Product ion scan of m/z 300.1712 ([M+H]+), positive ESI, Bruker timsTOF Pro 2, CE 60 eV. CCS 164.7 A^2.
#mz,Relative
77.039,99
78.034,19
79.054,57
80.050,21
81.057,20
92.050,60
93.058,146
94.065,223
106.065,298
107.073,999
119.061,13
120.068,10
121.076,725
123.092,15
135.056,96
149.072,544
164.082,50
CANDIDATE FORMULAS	C12H24F3N3S (-1.3 ppm), C17H21N3O2 (+1.8 ppm), C12H27FNO4P (-7.5 ppm); 23 CHNOPSFCl formulas within 10 ppm
FORMULA	C17H21N3O2
FRAGMENTS	149.072 C8H9N2O+, 121.076 C7H9N2+, 107.073 C7H9N+, 106.065 C7H8N+, 94.065 C6H8N+
GROUPS	urea, benzene ring, pyridine
SMILES	Cc1ccc(CNC(=O)NCC(C)Oc2ccccc2)cn1
